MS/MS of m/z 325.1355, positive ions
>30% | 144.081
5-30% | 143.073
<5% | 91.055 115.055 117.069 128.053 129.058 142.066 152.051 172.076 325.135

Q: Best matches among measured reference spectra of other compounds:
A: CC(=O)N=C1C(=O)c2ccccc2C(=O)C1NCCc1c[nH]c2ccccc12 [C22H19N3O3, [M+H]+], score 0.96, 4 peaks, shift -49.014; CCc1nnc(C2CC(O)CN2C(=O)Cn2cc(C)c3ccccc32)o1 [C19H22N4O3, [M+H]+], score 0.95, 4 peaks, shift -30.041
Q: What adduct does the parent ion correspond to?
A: [M+H]+
Q: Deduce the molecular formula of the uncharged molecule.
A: C19H17FN2O2
Q: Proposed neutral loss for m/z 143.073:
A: C9H9FNO2
Q: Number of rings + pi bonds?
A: 12
Q: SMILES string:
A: C(C(=O)N1CCOc2ccc(F)cc21)c1c[nH]c2cccc(C)c12
Q: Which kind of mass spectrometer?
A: Bruker timsTOF Pro 2
Q: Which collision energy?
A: stepped 20/40/60 eV
Q: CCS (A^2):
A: 173.3
